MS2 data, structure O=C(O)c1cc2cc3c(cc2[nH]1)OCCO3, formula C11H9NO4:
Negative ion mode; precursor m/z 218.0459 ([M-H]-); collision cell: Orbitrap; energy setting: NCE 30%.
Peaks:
m/z	118.0295	144.0452	146.0244	174.0557
Abundance	13	14	100	43
assignment	C7H4NO-	C9H6NO-	C8H4NO2-	C10H8NO2-
